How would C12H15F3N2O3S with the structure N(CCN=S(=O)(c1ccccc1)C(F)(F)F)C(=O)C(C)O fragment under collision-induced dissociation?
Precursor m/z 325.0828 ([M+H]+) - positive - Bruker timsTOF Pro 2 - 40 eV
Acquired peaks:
strong (>30%): 116.071 [C5H10NO2+]
medium (5-30%): 98.061 [C5H8NO+] 72.046 [C3H6NO+]
Collision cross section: 162.1
